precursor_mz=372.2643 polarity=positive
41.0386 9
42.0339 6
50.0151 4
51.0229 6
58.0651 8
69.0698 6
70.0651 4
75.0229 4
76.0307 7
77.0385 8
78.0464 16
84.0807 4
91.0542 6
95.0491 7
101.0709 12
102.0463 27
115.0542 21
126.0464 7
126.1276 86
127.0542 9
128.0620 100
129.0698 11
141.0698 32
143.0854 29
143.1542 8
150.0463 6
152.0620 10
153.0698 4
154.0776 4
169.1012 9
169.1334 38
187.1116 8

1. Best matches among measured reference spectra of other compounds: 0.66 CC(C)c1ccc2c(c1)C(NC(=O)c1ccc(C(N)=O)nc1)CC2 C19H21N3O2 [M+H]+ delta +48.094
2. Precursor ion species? [M+H]+
3. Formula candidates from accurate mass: C22H33N3O2 (-0.7 ppm), C19H37ClF3N (+1.0 ppm), C17H33F4N3O (+2.8 ppm), C19H34FN3O3 (-3.8 ppm); 11 CHNOPSFCl formulas within 5 ppm
4. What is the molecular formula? C22H33N3O2
5. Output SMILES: CC(CN1CCCCC1)NC(=O)NC1c2ccccc2CC12CCOCC2
6. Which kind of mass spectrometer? Orbitrap ID-X, MSn scans merged into one pseudo-MS2
7. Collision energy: NCE 20/30/40/45/60 merged
